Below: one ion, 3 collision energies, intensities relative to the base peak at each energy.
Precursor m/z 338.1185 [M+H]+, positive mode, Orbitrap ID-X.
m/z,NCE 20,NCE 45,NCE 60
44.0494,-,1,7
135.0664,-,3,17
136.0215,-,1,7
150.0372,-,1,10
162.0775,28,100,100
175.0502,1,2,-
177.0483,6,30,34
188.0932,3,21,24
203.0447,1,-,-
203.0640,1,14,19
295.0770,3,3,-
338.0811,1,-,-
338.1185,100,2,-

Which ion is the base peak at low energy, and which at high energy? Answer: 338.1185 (C16H16N7S+) and 162.0775 (C7H8N5+), respectively.
FORMULA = C16H15N7S
SMILES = c1ccc2sc(N3CCN(c4ncnc5nc[nH]c45)CC3)nc2c1
